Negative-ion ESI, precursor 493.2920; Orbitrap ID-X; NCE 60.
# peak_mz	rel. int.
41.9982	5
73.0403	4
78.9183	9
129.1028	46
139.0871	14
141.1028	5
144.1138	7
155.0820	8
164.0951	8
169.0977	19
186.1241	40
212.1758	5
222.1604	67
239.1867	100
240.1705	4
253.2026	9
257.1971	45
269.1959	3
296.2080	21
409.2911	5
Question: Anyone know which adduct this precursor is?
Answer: [M+Cl]-
Question: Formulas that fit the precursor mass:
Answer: C23H45F3O5 (+1.5 ppm), C29H46O2S (+1.6 ppm), C21H42N6O5 (+2.0 ppm); 23 CHNOPSFCl formulas within 5 ppm
Question: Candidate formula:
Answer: C21H42N6O5
Question: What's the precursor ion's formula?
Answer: C21H42ClN6O5-
Question: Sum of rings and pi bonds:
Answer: 4
Question: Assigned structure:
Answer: CC(C)CC(N)C(=O)NC(CO)C(=O)NC(CCCCN)C(=O)NC(CC(C)C)C(N)=O
Question: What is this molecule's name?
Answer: LSKL, Inhibitor of Thrombospondin (TSP-1)
